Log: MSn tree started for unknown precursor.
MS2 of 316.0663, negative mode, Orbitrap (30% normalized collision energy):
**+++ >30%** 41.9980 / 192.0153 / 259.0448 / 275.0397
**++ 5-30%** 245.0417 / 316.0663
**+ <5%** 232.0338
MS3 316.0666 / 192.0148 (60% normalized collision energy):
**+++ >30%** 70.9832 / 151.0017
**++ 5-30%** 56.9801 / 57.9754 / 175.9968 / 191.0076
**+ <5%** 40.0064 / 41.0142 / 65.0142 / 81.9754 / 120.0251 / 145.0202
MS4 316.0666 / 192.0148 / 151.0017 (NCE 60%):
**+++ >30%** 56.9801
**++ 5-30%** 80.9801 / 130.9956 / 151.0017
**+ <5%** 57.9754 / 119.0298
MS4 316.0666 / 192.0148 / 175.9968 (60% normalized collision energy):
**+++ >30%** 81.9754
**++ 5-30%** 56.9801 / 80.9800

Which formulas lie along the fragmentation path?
C14H11FN5OS-, minus C5H6N3O gives C9H5FN2S-, minus CHN2 gives C8H4FS-
C14H11FN5OS-, minus C5H6N3O gives C9H5FN2S-, minus H2N gives C9H3FNS-
adduct	[M-H]-
formula	C14H12FN5OS
class	Azoles / Thiazoles
smiles	CC(=NNc1nc(-c2ccc(F)cc2)cs1)c1nonc1C
